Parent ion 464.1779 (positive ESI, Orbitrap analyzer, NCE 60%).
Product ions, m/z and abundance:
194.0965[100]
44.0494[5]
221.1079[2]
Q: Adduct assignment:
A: [M+H]+
Q: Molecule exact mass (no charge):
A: 463.1707
Q: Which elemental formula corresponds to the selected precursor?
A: C26H24F2N3O3+
Q: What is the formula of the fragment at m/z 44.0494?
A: C2H6N+
Q: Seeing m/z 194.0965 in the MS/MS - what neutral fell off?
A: C12H12F2N2O3
Q: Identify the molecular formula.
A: C26H23F2N3O3
Q: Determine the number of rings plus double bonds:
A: 16
Q: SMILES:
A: CC(NC(=O)Cc1cc(F)cc(F)c1)C(=O)NC1C(=O)N(C)c2ccccc2-c2ccccc21
